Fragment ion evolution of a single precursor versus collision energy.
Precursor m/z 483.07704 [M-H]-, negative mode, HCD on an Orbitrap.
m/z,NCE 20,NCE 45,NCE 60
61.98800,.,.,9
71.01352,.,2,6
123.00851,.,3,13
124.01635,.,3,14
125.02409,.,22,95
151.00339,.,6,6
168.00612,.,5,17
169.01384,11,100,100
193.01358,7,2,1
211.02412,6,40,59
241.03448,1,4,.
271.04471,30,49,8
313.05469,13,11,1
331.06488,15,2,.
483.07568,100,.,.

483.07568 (C20H19O14-) is most intense at low collision energy but is overtaken by 169.01384 (C7H5O5-) at high collision energy.
Fragments: 331.06488 C13H15O10-; 313.05469 C13H13O9-; 271.04471 C11H11O8-; 211.02412 C9H7O6-; 169.01384 C7H5O5-; 168.00612 C7H4O5-; 125.02409 C6H5O3-; 124.01635 C6H4O3-
Formula: C20H20O14
Class: Tannins
Np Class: Shikimates and Phenylpropanoids > Phenolic acids (C6-C1) > Gallotannins
Smiles: O=C(OCC1OC(OC(=O)c2cc(O)c(O)c(O)c2)C(O)C(O)C1O)c1cc(O)c(O)c(O)c1
Reported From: Phyllanthus emblica, Terminalia chebula and others
